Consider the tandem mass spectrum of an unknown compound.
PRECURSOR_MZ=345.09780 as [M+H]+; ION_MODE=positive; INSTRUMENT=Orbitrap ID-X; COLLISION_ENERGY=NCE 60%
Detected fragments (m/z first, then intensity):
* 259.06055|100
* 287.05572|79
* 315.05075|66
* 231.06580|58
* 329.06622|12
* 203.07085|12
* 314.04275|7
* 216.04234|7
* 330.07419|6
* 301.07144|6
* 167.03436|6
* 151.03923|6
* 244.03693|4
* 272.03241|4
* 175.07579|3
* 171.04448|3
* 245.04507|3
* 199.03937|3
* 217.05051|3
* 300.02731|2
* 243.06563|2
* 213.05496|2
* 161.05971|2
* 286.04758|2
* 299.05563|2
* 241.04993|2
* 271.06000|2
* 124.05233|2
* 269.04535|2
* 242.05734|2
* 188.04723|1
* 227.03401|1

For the [M+H]+ case the neutral comes to 345.09780 - 1.0073 = 344.0905 Da.
5 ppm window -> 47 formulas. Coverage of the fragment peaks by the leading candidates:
C9H18FN4O7P +2.4 ppm, 95%
C14H12F4N4O2 +2.6 ppm, 73%
C18H16O7 +2.7 ppm, 99%
C12H9FN10O2 +3.3 ppm, 74%
C16H18F2O4S +3.3 ppm, 99%
Equal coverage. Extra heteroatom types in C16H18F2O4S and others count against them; C18H16O7 stands (+2.7 ppm, RDBE 11).
Peak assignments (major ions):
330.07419 C17H14O7+, loss of a methyl radical (CH3)
329.06622 C17H13O7+, loss of CH4
315.05075 C16H11O7+, loss of C2H6
314.04275 C16H10O7+, loss of C2H7
287.05572 C15H11O6+, loss of C3H6O
Our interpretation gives Pachypodol (C18H16O7): COc1cc(O)c2c(=O)c(OC)c(-c3ccc(O)c(OC)c3)oc2c1
Natural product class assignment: Shikimates and Phenylpropanoids > Flavonoids > Flavonols
Found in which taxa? Pogostemon cablin, Physalis coztomatl and 30 more
